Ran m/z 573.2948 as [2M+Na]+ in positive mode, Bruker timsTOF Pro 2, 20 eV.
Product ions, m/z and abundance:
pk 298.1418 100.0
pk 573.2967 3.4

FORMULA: C16H21NO3
PRECURSOR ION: C32H42N2NaO6+
FRAGMENTS: 298.1418 C16H21NNaO3+
